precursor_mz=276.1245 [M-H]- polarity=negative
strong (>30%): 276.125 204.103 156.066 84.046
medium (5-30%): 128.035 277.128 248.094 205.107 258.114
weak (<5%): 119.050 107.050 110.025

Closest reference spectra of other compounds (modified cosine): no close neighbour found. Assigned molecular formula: C15H19NO4. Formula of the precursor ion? C15H18NO4-. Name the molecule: 2-{[(2-ethoxy-4-methylphenyl)methyl]carbamoyl}cyclopropane-1-carboxylic acid. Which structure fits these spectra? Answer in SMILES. c1(C)ccc(CNC(=O)C2CC2C(=O)O)c(OCC)c1. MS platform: Bruker timsTOF Pro 2. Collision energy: 20 eV. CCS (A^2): 168.9.
